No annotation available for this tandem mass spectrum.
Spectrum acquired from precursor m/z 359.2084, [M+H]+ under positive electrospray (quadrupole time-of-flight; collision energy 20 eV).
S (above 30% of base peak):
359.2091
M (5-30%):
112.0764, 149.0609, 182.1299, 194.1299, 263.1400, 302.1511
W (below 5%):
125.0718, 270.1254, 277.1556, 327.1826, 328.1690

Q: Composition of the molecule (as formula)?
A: C19H26N4O3
Q: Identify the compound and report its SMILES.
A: COCc1ccccc1C(=O)NCC1OCCN(C)C1c1cncn1C
Q: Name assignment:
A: 2-(methoxymethyl)-N-{[(2S,3S)-4-methyl-3-(1-methyl-1H-imidazol-5-yl)morpholin-2-yl]methyl}benzamide
